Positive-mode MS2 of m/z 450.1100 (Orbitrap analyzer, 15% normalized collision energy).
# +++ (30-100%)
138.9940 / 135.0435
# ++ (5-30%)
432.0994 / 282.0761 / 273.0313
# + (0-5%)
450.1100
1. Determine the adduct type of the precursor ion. [M+H]+
2. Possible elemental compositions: C17H30Cl2FNO3S2 (-0.2 ppm), C25H20ClNO5 (-0.6 ppm), C18H25ClFN3O3S2 (+3.9 ppm), C15H21Cl2F4N5O2 (+4.2 ppm); 148 CHNOPSFCl formulas within 5 ppm
3. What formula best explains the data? C25H20ClNO5
4. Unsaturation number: 16
5. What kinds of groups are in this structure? lactam, ketone, alcohol, benzene ring, aryl chloride
6. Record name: 1-(1,3-benzodioxol-5-ylmethyl)-3-[2-(4-chlorophenyl)-1-methyl-2-oxoethyl]-3-hydroxy-1,3-dihydro-2H-indol-2-one
7. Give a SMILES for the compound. O=C1N(Cc2ccc3c(c2)OCO3)c2ccccc2C1(O)C(C)C(=O)c1ccc(Cl)cc1
